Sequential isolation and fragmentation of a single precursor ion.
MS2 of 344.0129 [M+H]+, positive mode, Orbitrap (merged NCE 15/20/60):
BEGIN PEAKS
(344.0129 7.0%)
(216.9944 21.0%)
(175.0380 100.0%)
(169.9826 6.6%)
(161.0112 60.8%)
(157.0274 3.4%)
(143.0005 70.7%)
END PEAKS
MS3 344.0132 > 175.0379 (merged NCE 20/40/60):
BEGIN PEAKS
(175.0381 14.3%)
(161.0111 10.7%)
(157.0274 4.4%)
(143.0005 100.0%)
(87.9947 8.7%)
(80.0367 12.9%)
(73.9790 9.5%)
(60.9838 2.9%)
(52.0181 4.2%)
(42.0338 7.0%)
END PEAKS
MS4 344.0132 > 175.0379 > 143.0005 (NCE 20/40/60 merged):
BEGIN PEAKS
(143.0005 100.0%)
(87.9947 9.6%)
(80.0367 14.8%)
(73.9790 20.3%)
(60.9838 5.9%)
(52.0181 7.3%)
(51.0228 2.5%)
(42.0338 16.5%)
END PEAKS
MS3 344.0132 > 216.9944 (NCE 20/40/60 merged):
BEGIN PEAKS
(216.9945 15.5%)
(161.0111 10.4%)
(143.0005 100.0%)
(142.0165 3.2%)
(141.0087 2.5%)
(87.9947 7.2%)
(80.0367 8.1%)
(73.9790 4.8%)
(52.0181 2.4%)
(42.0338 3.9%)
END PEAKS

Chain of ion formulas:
C12H12Cl2N5OS+ -(C7H4ClNS)-> C5H8ClN4O+ -(H4N2)-> C5H4ClN2O+
C12H12Cl2N5OS+ -(C6H6ClN)-> C6H6ClN4OS+
formula	C12H11Cl2N5OS
smiles	Cn1cc(Cl)c(C(=O)NNC(=S)Nc2cccc(Cl)c2)n1
name	2-[(4-chloro-1-methyl-1H-pyrazol-3-yl)carbonyl]-N-(3-chlorophenyl)hydrazinecarbothioamide
